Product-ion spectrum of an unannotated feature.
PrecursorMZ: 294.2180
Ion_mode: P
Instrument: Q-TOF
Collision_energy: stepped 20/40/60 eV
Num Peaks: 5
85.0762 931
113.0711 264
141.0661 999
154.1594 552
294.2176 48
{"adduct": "[M+H]+", "neutral_mass": "293.2103", "precursor_ion": "C16H28N3O2+", "formula": "C16H27N3O2", "smiles": "O=C(CN1CCNCC1=O)N1CCC(C2CCCC2)CC1", "name": "1-[2-(4-cyclopentylpiperidin-1-yl)-2-oxoethyl]piperazin-2-one"}
